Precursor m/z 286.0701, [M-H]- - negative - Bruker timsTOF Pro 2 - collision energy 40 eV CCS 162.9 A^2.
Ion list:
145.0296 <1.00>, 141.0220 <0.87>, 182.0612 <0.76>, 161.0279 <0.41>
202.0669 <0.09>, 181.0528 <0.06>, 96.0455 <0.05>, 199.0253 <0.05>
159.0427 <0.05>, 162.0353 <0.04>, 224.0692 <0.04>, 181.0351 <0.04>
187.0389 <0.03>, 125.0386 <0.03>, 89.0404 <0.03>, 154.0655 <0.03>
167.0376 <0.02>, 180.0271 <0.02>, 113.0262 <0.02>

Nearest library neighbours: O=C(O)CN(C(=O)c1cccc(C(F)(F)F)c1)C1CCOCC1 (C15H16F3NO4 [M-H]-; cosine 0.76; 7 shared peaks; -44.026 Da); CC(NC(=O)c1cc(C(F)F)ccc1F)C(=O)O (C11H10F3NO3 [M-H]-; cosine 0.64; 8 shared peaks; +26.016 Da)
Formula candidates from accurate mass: C8H18FN3O3S2 (+0.1 ppm), C13H12F3NO3 (+1.6 ppm), C8H10FN7O4 (-1.6 ppm), C11H14F5NS (+2.3 ppm), C9H11F2N7S (+3.2 ppm); 39 CHNOPSFCl formulas within 10 ppm
Q: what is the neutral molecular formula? C13H12F3NO3
Key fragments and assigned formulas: 202.0669 C12H9FNO-, 199.0253 C9H4F3NO-, 182.0612 C12H8NO-, 181.0528 C12H7NO-, 96.0455 C5H6NO-
Equivalents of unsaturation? 7
Canonical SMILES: c1(C(F)(F)F)cccc(C(=O)N(CC=C)CC(=O)O)c1
